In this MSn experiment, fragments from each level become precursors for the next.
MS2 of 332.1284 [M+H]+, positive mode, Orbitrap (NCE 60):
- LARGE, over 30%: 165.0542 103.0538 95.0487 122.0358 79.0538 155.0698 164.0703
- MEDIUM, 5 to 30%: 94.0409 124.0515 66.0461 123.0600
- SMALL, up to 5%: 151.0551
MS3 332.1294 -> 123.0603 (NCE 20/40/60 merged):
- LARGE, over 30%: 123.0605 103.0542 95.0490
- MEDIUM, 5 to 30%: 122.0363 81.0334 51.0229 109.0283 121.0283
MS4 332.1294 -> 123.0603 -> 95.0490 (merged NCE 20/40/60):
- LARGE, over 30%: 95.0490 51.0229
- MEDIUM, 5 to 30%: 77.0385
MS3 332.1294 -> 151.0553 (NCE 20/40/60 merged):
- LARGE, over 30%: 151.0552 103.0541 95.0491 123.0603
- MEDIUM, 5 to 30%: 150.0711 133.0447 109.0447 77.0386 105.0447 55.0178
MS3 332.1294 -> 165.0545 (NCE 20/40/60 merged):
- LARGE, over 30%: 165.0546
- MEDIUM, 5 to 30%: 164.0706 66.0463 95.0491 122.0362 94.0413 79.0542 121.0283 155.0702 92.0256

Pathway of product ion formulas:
C18H19FNO4+ -(C10H11NO4)-> C8H8F+
C18H19FNO4+ -(C9H11NO3)-> C9H8FO+
C18H19FNO4+ -(C9H10FNO)-> C9H9O3+
{"formula": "C18H18FNO4", "smiles": "COc1ccc(C(=O)NC2(c3ccccc3F)COC2)cc1OC"}
